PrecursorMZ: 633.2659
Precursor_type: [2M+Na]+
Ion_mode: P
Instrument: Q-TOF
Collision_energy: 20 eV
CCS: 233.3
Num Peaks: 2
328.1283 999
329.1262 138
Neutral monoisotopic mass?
305.1376
Formula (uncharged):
C15H19N3O4
